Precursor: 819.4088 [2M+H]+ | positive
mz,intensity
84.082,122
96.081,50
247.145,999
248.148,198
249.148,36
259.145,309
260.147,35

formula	C23H27N3O4
precursor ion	C46H55N6O8+
diagnostic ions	84.082 = tetrahydropyridinium (piperidine type)
rdbe	12
groups	amide, methoxy, tertiary amine, benzene ring, piperidine
smiles	COc1ccccc1NC(=O)CN1CCCCC1C(=O)Nc1ccc2c(c1)CCO2
name	N-(2,3-dihydro-1-benzofuran-5-yl)-1-{[(2-methoxyphenyl)carbamoyl]methyl}piperidine-2-carboxamide
instrument	Bruker timsTOF Pro 2
collision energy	60 eV
ccs	273.8
